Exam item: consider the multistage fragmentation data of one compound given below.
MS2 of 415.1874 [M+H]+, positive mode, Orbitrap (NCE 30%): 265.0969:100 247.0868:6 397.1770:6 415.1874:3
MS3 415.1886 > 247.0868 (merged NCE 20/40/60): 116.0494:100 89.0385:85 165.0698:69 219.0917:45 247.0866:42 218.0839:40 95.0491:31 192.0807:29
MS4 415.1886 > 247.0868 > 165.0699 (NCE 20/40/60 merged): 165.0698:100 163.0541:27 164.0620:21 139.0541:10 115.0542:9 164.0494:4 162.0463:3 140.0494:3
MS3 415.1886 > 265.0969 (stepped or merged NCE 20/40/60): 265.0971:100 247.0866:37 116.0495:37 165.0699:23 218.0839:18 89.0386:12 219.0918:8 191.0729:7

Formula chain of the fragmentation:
C23H23N6O2+ -(C7H12N4O)-> C16H11N2O+
- What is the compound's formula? C23H22N6O2
- Canonical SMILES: CN(C)C(=O)Cn1ccc(NC(=O)c2cc(-c3ccccc3)n(-c3ccccc3)n2)n1
